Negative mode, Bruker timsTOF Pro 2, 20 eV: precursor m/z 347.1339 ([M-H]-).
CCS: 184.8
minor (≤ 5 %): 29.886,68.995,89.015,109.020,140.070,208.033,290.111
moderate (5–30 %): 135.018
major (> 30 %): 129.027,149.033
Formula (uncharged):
C14H19F3N4O3
Which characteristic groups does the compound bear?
amide; methoxy; pyrrolidine; pyrazole; trifluoromethyl
What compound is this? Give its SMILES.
CNC(=O)C1(COC)CCCN1C(=O)Cn1ccc(C(F)(F)F)n1
